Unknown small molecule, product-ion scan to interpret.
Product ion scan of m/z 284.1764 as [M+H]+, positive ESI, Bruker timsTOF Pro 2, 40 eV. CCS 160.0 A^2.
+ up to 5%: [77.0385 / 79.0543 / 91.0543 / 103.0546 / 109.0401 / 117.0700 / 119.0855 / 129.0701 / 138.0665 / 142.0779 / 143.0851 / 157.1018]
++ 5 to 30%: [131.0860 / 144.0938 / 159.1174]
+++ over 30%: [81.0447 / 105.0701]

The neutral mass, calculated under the [M+H]+ assumption, is 284.1764 - 1.0073 = 283.1691 Da.
The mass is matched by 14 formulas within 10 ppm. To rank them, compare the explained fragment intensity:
C17H21N3O +2.3 ppm, 99%
C14H22FN3O2 -1.7 ppm, 97%
C10H18FN9 +7.8 ppm, 96%
Coverage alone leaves C17H21N3O and C14H22FN3O2 tied. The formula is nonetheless C17H21N3O (+2.3 ppm, RDBE 9).
Reading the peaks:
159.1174 C12H15+, loss of C5H7N3O
144.0938 C11H12+, loss of C6H10N3O
131.0860 C10H11+, loss of C7H11N3O
105.0701 C8H9+, loss of C9H13N3O
81.0447 C4H5N2+, loss of C13H17NO
Product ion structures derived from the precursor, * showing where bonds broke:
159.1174 *CCCC(*)Cc1ccc(C)cc1
144.0938 *CCC(*)Cc1ccc(C)cc1
131.0860 *CC(*)Cc1ccc(C)cc1
105.0701 *Cc1ccc(C)cc1
The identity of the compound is Cc1ccc(CC2CCCN2C(=O)Cn2cccn2)cc1, formula C17H21N3O.
Heads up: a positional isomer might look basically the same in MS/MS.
